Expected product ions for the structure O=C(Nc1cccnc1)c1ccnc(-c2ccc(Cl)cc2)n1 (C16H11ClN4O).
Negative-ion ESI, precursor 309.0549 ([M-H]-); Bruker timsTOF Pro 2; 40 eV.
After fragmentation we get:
Mass: 189.023,135.997,177.021
I(rel): 100,100,18
